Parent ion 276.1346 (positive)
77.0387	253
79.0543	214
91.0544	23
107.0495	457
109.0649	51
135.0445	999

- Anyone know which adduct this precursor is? [M+H]+
- Molecular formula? C14H17N3O3
- Ion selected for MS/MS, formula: C14H18N3O3+
- Which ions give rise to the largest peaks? 135.0445 C8H7O2+; 107.0495 C7H7O+; 77.0387 C6H5+
- What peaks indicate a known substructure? 77.0387 = phenyl
- Annotated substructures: amide; phenol; benzene ring
- Compound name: 3-hydroxy-4-methyl-N-[2-(5-methyl-1,2,4-oxadiazol-3-yl)propan-2-yl]benzamide
- Top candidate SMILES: Cc1nc(C(C)(C)NC(=O)c2ccc(C)c(O)c2)no1
- MS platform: Bruker timsTOF Pro 2
- Energy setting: 40 eV
- CCS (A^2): 164.0
